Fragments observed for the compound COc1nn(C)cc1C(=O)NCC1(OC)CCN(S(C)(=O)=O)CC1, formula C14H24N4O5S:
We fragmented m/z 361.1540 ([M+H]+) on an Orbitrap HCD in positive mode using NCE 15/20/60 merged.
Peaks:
S 30-100%: 139.0498 [C6H7N2O2+] 329.1275 [C13H21N4O4S+]
M 5-30%: 71.0600 [C3H7N2+] 361.1524 [C14H25N4O5S+]
W 0-5%: 96.0804 [C6H10N+] 174.0581 [C7H12NO2S+] 94.0647 [C6H8N+]
